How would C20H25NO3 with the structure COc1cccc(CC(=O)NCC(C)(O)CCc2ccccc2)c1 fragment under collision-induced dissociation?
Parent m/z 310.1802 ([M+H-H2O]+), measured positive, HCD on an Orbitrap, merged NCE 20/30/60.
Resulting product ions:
1) 70.065;3 [C4H8N+]
2) 91.054;33 [C7H7+]
3) 105.069;18 [C8H9+]
4) 115.054;2 [C9H7+]
5) 117.069;35 [C9H9+]
6) 121.064;45 [C8H9O+]
7) 130.077;7 [C10H10+]
8) 143.085;5 [C11H11+]
9) 145.101;100 [C11H13+]
10) 149.060;10 [C9H9O2+]
11) 162.128;49 [C11H16N+]
12) 166.086;16 [C9H12NO2+]
13) 310.181;30 [C20H24NO2+]
